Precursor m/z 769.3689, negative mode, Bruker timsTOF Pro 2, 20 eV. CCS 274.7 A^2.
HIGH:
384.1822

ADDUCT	[2M-H]-
FORMULA	C22H27NO5
FRAGMENTS	384.1822 C22H26NO5-
